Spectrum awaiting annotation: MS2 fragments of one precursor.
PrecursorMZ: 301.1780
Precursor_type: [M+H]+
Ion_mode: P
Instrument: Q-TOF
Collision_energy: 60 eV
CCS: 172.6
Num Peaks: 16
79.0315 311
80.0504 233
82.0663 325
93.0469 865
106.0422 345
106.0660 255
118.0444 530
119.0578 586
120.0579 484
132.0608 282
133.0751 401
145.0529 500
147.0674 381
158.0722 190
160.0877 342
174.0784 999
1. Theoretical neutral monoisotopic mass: 300.1699
2. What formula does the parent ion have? C15H21N6O+
3. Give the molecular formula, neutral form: C15H20N6O
4. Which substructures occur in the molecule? amide, aniline nitrogen, piperidine, pyrazole
5. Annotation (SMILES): CN(C)C(=O)C1CCN(c2cncc(-n3cccn3)n2)CC1
